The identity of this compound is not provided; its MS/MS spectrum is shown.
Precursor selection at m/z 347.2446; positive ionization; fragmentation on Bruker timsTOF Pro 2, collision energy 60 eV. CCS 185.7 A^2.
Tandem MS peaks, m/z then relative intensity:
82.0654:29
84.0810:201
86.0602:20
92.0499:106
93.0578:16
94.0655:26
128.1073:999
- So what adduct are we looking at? [M+H]+
- Which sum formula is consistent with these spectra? C19H30N4O2
- SMILES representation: CC(C)(C(=O)NC1CCN(Cc2cccnc2)CC1)N1CCOCC1
